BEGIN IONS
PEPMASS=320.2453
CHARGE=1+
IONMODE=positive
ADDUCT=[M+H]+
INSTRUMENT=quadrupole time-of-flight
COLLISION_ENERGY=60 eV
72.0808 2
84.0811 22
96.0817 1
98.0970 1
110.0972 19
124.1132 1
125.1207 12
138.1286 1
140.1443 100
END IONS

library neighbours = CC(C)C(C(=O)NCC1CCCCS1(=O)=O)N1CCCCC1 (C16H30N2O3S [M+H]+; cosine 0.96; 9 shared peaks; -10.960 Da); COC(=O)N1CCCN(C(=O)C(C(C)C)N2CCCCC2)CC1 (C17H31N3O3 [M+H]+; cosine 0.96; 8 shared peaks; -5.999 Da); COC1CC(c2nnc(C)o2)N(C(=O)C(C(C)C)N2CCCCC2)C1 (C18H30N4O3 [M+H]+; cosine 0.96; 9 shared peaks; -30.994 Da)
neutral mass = 319.2372
formula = C17H29N5O
fragments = 140.1443 C9H18N+, 125.1207 C8H15N+, 110.0972 C7H12N+, 84.0811 C5H10N+
rdbe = 6
groups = amide, tertiary amine, piperidine
smiles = C1CCCN(C(C(=O)NCCn2cnnc2C2CC2)C(C)C)C1
